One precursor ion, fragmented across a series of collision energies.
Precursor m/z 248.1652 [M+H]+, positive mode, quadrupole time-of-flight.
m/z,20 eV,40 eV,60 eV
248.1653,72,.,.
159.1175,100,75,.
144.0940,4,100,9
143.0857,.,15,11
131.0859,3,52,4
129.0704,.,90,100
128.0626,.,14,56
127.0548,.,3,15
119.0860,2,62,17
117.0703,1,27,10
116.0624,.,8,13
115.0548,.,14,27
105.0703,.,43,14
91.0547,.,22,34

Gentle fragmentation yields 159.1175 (C12H15+) as the main ion, while stronger fragmentation makes 129.0704 (C10H9+) the main ion.
{"formula": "C15H21NO2", "smiles": "Cc1cccc(C2CCCN2CCC(=O)O)c1C"}
